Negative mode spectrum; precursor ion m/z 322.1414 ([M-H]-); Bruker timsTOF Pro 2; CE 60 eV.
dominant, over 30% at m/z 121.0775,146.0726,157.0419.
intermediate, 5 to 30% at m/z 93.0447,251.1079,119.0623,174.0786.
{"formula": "C16H17N7O", "precursor_ion": "C16H16N7O-", "fragments": "174.0786 C8H8N5-, 146.0726 C8H8N3-, 121.0775 C7H9N2-, 119.0623 C7H7N2-, 93.0447 C5H5N2-", "smiles": "O=C(Nc1ccc(Cc2nnn[nH]2)cc1)c1[nH]nc2c1CCCC2"}
